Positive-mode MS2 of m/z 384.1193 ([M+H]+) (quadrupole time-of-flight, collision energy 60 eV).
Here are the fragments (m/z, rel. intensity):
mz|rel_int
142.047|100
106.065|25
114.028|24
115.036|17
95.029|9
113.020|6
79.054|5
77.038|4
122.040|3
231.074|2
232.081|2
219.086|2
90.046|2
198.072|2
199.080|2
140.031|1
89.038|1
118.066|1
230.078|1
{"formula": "C17H19F2N3O3S", "name": "2-[(3,5-difluorophenyl)amino]-N-[3-(dimethylsulfamoyl)-4-methylphenyl]acetamide", "smiles": "Cc1ccc(NC(=O)CNc2cc(F)cc(F)c2)cc1S(=O)(=O)N(C)C"}
